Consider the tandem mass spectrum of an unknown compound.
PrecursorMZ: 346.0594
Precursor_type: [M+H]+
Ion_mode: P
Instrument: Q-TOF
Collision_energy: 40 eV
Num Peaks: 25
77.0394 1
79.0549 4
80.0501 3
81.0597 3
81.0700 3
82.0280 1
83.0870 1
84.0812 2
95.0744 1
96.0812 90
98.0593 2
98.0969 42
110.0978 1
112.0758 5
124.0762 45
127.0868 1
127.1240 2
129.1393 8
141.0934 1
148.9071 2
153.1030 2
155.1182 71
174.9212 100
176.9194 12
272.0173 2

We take [M+H]+, so the intact neutral weighs 346.0594 - 1.0073 = 345.0521 Da.
Elemental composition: C13H20BrN3OS, +3.1 ppm, RDBE 5.
With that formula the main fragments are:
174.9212 C5H4BrS+, loss of C8H17N3O
155.1182 C8H15N2O+, loss of C5H6BrNS
124.0762 C7H10NO+, loss of C6H11BrN2S
98.0969 C6H12N+, loss of C7H9BrN2OS
96.0812 C6H10N+, loss of C7H11BrN2OS
Structural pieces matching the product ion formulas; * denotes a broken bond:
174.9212 *Cc1ccsc1Br
155.1182 *C(=O)N1CCCC(CNC)C1
124.0762 *CC1CCCN(C(*)=O)C1
96.0812 *CC1CCCN(*)C1
Correct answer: CNCC1CCCN(C(=O)NCc2ccsc2Br)C1 with formula C13H20BrN3OS
